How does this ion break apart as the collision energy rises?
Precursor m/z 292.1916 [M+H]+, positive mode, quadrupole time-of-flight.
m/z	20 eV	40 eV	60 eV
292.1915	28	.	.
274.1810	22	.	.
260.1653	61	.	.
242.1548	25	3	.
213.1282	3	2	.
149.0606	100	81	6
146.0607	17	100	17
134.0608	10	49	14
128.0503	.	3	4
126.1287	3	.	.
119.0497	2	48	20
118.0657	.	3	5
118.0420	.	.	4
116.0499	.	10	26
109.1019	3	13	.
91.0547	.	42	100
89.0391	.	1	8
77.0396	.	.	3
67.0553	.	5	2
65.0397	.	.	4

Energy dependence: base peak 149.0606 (C9H9O2+) at low CE -> 91.0547 (C7H7+) at high CE.
Fragmentation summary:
274.1810 C17H24NO2+; 260.1653 C16H22NO2+; 242.1548 C16H20NO+; 149.0606 C9H9O2+; 146.0607 C9H8NO+; 134.0608 C8H8NO+; 119.0497 C8H7O+; 116.0499 C8H6N+
Suggest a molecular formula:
C17H25NO3
What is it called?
N-[(2-hydroxy-1-methylcyclohexyl)methyl]-2-(methoxymethyl)benzamide
Structure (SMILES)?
COCc1ccccc1C(=O)NCC1(C)CCCCC1O
